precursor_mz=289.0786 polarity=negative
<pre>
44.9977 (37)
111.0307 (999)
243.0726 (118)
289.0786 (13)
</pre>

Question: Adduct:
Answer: [M+HCOO]-
Question: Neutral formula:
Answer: C8H12N4O5
Question: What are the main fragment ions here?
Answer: 243.0726 C8H11N4O5-; 111.0307 C3H3N4O-
Question: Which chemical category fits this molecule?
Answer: Nucleosides, nucleotides, and analogues > Triazole ribonucleosides and ribonucleotides
Question: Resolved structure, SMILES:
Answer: NC(=O)c1ncn(C2OC(CO)C(O)C2O)n1
Question: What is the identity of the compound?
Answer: ribavirin
Question: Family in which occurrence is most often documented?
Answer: Trichocomaceae
Question: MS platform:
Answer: Orbitrap ID-X
Question: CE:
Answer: NCE 15
